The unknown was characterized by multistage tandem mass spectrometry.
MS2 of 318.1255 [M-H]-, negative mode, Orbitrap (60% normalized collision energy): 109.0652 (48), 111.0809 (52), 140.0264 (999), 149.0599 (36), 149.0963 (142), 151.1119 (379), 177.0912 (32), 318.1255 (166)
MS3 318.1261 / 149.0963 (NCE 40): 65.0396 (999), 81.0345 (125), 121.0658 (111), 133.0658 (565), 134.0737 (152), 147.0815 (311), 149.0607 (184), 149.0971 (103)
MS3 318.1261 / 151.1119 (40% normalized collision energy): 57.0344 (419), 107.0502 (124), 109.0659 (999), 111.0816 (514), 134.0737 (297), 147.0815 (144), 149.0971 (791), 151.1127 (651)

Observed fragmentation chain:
C18H21ClNO2-, minus C8H8ClNO gives C10H13O-
C18H21ClNO2-, minus C8H6ClNO gives C10H15O-
{"formula": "C18H22ClNO2", "smiles": "Cc1ccc(NC(=O)C23CCC(C)(C(=O)C2)C3(C)C)cc1Cl"}
